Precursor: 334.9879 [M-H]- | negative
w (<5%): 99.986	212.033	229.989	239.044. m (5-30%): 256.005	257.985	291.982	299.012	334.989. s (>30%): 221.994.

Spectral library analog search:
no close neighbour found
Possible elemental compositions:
C12H8ClF3N2O2S (+1.4 ppm), C10H10ClF4O4P (+3.1 ppm), C18H3F3N2S (-5.1 ppm), C10H10FN2O6PS (-8.8 ppm); 113 CHNOPSFCl formulas within 10 ppm
Molecular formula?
C12H8ClF3N2O2S
Elemental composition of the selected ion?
C12H7ClF3N2O2S-
How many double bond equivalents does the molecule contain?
8
Any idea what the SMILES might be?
O=C(NCc1csc(=O)[nH]1)c1ccc(C(F)(F)F)cc1Cl
Instrument:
Bruker timsTOF Pro 2
CE:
20 eV
Collision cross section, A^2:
171.0
